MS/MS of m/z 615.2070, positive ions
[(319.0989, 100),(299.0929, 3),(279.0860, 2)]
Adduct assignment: [2M+Na]+
Composition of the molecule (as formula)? C13H14F2N4O2
Best-matching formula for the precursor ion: C26H28F4N8NaO4+
MS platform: Bruker timsTOF Pro 2
Which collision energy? 60 eV
CCS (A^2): 241.9
